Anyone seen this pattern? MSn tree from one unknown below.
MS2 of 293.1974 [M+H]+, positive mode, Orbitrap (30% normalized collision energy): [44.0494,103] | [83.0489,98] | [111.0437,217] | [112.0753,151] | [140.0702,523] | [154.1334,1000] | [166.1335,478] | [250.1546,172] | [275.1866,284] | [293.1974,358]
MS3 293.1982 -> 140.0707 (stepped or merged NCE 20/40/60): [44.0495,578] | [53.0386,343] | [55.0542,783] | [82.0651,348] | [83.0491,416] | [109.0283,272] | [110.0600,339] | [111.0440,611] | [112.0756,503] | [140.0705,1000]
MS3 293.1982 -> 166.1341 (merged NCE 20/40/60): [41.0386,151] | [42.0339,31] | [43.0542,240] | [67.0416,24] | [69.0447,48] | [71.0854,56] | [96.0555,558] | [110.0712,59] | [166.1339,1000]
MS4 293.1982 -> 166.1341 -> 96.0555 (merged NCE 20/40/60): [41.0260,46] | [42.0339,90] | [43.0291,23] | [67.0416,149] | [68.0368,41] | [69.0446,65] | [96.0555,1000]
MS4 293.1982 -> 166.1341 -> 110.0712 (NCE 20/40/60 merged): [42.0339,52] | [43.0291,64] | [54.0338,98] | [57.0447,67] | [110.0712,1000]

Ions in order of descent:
C15H25N4O2+ -(C8H15N3)-> C7H10NO2+
C15H25N4O2+ -(C6H9NO2)-> C9H16N3+ -(C5H10)-> C4H6N3+
C15H25N4O2+ -(C6H9NO2)-> C9H16N3+ -(C4H8)-> C5H8N3+
From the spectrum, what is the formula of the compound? C15H24N4O2. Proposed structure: CC(C)CCn1ccc(NC(=O)C23CNCC2COC3)n1.
